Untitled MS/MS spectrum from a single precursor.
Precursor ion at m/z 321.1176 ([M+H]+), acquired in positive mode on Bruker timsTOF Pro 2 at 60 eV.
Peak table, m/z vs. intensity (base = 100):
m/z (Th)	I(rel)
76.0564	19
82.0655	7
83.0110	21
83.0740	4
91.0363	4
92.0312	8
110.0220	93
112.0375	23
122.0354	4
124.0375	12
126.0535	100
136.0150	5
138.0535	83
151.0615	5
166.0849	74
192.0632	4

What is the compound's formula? C12H15F3N4O3
Output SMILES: O=C(O)c1cc(NC(=O)C2CCCN(CC(F)(F)F)C2)n[nH]1
Chemical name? 3-[1-(2,2,2-trifluoroethyl)piperidine-3-amido]-1H-pyrazole-5-carboxylic acid
